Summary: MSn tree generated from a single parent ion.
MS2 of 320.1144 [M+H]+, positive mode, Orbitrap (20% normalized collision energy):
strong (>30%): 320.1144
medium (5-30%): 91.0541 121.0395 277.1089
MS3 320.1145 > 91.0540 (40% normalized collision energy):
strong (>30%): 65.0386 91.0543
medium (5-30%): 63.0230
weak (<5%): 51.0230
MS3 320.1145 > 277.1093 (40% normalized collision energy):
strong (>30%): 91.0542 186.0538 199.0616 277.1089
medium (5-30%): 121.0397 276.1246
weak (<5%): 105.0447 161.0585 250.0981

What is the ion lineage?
C17H14N5O2+ -(C10H7N5O2)-> C7H7+
C17H14N5O2+ -(CHNO)-> C16H13N4O+
Q: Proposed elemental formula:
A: C17H13N5O2
Q: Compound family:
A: Ethers
Q: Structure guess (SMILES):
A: c1c(Oc2nc(=O)c3ccncc3[nH]2)cnn1Cc1ccccc1
